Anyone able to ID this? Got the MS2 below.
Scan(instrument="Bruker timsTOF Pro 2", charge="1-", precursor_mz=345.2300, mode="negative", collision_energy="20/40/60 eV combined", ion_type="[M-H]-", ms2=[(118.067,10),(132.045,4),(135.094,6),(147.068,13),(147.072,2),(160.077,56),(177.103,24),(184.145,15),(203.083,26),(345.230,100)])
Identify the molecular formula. C19H30N4O2
What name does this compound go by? N-{4-[2-({[2-(2-methylpiperidin-1-yl)ethyl]carbamoyl}amino)ethyl]phenyl}acetamide
Tentative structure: CC(=O)Nc1ccc(CCNC(=O)NCCN2CCCCC2C)cc1
